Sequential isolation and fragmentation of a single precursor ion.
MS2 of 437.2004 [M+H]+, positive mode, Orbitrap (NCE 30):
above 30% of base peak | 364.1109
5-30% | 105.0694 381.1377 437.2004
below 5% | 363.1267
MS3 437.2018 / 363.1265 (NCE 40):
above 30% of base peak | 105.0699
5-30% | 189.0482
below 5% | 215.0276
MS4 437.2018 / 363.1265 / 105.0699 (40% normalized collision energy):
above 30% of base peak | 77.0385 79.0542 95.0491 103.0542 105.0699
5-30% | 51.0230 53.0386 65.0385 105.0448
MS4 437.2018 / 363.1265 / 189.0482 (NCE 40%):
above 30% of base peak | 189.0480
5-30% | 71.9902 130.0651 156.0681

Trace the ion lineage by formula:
C24H29N4O2S+, minus C4H10O gives C20H19N4OS+, minus C12H10N4OS gives C8H9+
C24H29N4O2S+, minus C4H10O gives C20H19N4OS+, minus C10H10N2O gives C10H9N2S+
- Deduce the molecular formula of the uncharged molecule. C24H28N4O2S
- Propose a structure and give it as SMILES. Cc1ccc(CNC(=O)c2ccc(-n3ccnc3SCC(=O)NC(C)(C)C)cc2)cc1
